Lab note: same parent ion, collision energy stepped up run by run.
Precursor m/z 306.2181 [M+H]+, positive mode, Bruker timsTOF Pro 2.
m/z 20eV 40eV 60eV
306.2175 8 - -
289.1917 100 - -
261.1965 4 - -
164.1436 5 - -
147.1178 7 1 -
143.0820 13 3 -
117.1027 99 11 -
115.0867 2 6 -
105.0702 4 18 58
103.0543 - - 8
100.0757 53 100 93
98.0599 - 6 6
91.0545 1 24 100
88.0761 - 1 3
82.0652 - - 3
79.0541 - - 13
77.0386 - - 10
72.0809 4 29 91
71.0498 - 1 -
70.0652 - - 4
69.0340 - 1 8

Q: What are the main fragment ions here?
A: 289.1917 C17H25N2O2+; 143.0820 C6H11N2O2+; 117.1027 C5H13N2O+; 105.0702 C8H9+; 100.0757 C5H10NO+; 79.0541 C6H7+; 77.0386 C6H5+; 72.0809 C4H10N+
Q: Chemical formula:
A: C17H27N3O2
Q: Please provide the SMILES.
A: CC(NC(=O)NCC(C)(C)C(N)=O)C(C)(C)c1ccccc1
